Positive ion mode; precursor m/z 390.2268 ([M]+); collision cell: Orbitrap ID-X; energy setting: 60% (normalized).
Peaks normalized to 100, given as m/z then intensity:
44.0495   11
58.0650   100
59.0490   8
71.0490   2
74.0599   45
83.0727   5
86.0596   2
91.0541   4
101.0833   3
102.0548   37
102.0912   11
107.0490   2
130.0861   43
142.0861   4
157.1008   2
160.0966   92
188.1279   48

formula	C22H32NO5+
groups	ester; alcohol; quaternary ammonium; benzene ring; pyrrolidine
smiles	CCOC(=O)C[N+]1(C)CCC(OC(=O)C(O)(c2ccccc2)C2CCCC2)C1
name	Sofpironium
